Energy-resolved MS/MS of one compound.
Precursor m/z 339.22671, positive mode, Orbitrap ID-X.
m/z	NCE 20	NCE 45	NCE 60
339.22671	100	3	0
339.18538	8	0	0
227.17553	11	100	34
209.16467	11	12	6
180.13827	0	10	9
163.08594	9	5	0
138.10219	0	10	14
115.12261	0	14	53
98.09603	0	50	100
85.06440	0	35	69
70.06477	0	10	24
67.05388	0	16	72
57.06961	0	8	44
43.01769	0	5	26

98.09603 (C6H12N+) becomes the base peak at high energy, while 339.22671 (C18H31N2O4+) holds that role at low energy.
Adduct	[M+H]+
Formula	C18H30N2O4
Smiles	C1CC(C)(CNC(=O)C2CCCOC2)CN1C(=O)C1CCCOC1
